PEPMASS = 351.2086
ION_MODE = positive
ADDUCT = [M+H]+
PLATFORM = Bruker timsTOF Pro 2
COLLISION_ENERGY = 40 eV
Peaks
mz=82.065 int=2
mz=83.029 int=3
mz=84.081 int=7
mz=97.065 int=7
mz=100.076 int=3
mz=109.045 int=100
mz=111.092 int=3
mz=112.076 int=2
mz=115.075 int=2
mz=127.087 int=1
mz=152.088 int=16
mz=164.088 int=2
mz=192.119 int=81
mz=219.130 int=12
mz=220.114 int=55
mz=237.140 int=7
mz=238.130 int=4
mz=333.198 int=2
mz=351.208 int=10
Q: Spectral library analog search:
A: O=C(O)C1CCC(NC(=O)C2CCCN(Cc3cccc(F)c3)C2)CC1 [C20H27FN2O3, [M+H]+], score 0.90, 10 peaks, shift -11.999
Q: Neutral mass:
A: 350.2006
Q: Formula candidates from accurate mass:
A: C19H27FN2O3 (+2.1 ppm), C19H27F5 (-5.6 ppm), C15H23FN8O (+9.8 ppm); 34 CHNOPSFCl formulas within 10 ppm
Q: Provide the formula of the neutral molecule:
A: C19H27FN2O3
Q: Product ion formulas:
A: 220.114 C13H15FNO+; 219.130 C13H16FN2+; 192.119 C12H15FN+; 152.088 C9H11FN+; 109.045 C7H6F+
Q: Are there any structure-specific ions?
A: 109.045 = fluorobenzyl, 84.081 = tetrahydropyridinium (piperidine type)
Q: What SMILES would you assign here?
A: O=C(NC1(CO)CCOCC1)C1CCCN(Cc2cccc(F)c2)C1
